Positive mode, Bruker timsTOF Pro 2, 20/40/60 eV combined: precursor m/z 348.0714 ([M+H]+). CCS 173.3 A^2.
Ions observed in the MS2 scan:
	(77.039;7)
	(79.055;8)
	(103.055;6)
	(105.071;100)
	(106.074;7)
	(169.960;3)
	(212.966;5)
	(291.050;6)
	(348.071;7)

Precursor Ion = C16H19BrN3O+
Formula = C16H18BrN3O
Groups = urea; benzene ring; pyridine; aryl bromide
Smiles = Cc1ccc(CN(C)C(=O)Nc2ccc(Br)c(C)n2)cc1
Name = 1-(5-bromo-6-methylpyridin-2-yl)-3-methyl-3-[(4-methylphenyl)methyl]urea
